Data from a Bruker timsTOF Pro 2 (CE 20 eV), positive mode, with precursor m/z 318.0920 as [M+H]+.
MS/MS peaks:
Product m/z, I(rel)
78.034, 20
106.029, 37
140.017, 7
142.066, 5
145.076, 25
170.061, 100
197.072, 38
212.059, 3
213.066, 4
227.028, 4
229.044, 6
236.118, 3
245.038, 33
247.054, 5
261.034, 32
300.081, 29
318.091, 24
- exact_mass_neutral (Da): 317.0834
- Major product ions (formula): 245.038 C12H9N2O2S+, 197.072 C12H9N2O+, 106.029 C6H4NO+
- Molecular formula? C15H15N3O3S
- Rings/DBs: 10
- Which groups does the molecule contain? amide; sulfonamide; benzene ring; pyridine
- Assigned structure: O=C(Nc1cccc(S(=O)(=O)NC2CC2)c1)c1ccccn1
